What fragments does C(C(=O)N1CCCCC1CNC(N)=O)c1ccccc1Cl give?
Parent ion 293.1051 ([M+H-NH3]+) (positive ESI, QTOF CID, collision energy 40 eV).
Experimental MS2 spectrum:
• [125.0158]=100
• [141.1030]=68
• [98.0968]=20
• [96.0809]=11
• [113.1075]=4
• [94.0530]=4
• [89.0392]=3
• [250.1003]=3
• [81.0702]=2
Ion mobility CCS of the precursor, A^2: 161.3
